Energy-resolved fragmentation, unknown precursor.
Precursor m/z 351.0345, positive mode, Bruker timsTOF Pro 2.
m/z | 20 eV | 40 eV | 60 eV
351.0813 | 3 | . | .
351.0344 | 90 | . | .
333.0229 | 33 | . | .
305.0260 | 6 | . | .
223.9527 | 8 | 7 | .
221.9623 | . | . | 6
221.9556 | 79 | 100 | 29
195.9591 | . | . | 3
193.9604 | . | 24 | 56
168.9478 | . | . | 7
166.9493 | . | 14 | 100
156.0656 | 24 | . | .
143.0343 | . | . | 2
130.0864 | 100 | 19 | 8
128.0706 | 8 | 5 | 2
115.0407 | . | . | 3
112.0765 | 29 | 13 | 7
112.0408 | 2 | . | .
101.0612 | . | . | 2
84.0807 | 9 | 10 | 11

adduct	[M+H]+
fragments	333.0229 C15H14BrN2O2+, 221.9556 C9H5BrNO+, 193.9604 C8H5BrN+, 156.0656 C7H10NO3+, 130.0864 C6H12NO2+, 112.0765 C6H10NO+, 84.0807 C5H10N+
formula	C15H15BrN2O3
smiles	O=C(O)C1CCCN(C(=O)c2cc3ccc(Br)cc3[nH]2)C1
name	1-(6-bromo-1H-indole-2-carbonyl)piperidine-3-carboxylic acid
